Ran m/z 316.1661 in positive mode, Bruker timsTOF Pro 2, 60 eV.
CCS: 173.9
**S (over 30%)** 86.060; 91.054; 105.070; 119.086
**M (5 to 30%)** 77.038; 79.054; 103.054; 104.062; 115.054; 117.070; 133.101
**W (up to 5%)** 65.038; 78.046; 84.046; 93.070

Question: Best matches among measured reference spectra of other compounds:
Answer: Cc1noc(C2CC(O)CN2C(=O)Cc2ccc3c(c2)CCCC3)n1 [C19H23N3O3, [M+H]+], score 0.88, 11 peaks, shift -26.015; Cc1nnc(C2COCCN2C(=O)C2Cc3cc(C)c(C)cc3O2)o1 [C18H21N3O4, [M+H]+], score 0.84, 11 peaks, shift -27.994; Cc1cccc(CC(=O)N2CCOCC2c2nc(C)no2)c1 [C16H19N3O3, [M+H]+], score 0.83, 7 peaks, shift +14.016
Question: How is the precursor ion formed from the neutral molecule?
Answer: [M+H]+
Question: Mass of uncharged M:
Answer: 315.1583
Question: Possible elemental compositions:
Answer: C17H21N3O3 (+1.7 ppm), C16H26ClNO3 (-4.1 ppm), C12H21F4N3O2 (+5.8 ppm), C13H27ClFNO4 (-7.7 ppm), C14H25N3O3S (-9.0 ppm); 34 CHNOPSFCl formulas within 10 ppm
Question: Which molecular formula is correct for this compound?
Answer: C17H21N3O3
Question: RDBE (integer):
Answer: 9
Question: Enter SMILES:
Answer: CCc1ccc(CCC(=O)N2CCOCC2c2ncon2)cc1
